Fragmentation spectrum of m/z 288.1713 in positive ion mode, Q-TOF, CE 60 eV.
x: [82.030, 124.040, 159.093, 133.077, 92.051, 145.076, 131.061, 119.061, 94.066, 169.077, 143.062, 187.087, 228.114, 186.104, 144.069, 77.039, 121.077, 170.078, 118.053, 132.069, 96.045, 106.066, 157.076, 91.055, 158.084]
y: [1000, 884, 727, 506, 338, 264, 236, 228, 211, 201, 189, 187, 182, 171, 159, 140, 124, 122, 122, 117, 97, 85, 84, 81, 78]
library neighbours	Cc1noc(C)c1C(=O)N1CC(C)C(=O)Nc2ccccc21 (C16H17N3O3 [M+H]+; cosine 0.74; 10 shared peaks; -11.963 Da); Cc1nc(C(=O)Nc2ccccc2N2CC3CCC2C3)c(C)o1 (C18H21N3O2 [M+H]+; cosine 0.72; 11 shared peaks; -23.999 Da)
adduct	[M+H]+
candidate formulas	C9H21N9S (-0.1 ppm), C16H21N3O2 (+2.3 ppm), C15H26ClNO2 (-4.1 ppm); 14 CHNOPSFCl formulas within 10 ppm
formula	C16H21N3O2
rdbe	8
smiles	Cc1nc(C(=O)Nc2ccccc2N(C)C(C)C)c(C)o1
name	2,5-dimethyl-N-{2-[methyl(propan-2-yl)amino]phenyl}-1,3-oxazole-4-carboxamide
